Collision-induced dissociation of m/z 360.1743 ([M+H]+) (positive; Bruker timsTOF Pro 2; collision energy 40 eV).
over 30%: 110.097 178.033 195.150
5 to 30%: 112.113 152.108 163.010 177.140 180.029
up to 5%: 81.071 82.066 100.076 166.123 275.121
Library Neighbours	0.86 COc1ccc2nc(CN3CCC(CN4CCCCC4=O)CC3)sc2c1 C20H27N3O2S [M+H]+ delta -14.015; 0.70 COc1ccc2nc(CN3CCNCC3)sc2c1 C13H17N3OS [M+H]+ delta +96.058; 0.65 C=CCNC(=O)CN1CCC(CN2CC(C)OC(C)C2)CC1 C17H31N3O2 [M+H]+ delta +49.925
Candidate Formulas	C10H27FN7O2PS (+0.5 ppm), C19H25N3O2S (+0.8 ppm), C16H29ClF3NS (+2.5 ppm), C21H23F2NO2 (-7.4 ppm), C15H26F4NO2P (+9.2 ppm); 64 CHNOPSFCl formulas within 10 ppm
Formula	C19H25N3O2S
Rdbe	9
Groups	lactam, methoxy, tertiary amine, benzene ring, thiazole
Smiles	C1(=O)CCCN1C1CCCN(Cc2nc3ccc(OC)cc3s2)CC1
Name	1-{1-[(6-methoxy-1,3-benzothiazol-2-yl)methyl]azepan-4-yl}pyrrolidin-2-one
